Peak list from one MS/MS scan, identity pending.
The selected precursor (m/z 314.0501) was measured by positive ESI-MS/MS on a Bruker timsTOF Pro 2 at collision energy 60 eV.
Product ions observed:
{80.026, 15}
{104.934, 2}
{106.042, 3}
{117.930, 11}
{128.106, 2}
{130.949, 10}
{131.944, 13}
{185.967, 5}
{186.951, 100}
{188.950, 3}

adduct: [M+H]+
formula: C12H16BrN3O2
smiles: Cc1n[nH]c(C(=O)N2CCOC3CCCC32)c1Br
